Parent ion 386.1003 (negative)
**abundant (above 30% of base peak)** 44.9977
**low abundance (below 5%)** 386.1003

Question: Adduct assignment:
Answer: [M+HCOO]-
Question: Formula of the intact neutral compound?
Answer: C12H18F3N3O3S
Question: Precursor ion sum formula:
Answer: C13H19F3N3O5S-
Question: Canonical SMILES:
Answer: Cc1c(S(=O)(=O)N2CCCC(O)(C(F)(F)F)CC2)cnn1C
Question: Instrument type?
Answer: Orbitrap ID-X
Question: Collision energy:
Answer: NCE 15%
